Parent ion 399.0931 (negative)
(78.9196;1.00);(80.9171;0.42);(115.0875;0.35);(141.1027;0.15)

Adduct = [M+HCOO]-
Formula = C16H23BrN2O2
Smiles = CC(=O)NC(C(=O)NC(C)Cc1ccc(Br)cc1)C(C)C
Name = N-[1-(4-bromophenyl)propan-2-yl]-2-acetamido-3-methylbutanamide
Instrument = Bruker timsTOF Pro 2
Collision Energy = 60 eV
Ccs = 184.3
